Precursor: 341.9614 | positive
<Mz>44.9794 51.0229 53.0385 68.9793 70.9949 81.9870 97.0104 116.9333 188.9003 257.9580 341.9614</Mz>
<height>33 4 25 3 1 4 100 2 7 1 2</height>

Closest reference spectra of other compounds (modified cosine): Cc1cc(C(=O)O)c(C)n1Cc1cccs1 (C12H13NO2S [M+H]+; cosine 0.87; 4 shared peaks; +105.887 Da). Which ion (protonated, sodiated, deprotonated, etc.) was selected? [M+H]+. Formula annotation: C13H12BrNOS2. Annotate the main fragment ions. 188.9003 C5H2BrOS+; 97.0104 C5H5S+; 53.0385 C4H5+. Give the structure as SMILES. O=C(c1cc(Br)cs1)N(Cc1ccsc1)C1CC1. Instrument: Orbitrap ID-X, MSn scans merged into one pseudo-MS2. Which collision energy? NCE 15/20/40/60 merged.
